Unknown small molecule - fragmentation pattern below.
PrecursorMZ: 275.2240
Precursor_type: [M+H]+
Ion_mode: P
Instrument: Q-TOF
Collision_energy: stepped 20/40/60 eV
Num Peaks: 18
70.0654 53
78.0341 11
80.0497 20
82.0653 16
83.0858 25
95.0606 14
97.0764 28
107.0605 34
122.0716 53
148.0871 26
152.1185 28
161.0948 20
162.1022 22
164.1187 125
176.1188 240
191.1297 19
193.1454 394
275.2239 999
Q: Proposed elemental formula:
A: C16H26N4
Q: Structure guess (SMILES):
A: n1c(C)cc(CNC2CCCCC2)nc1N1CCCC1
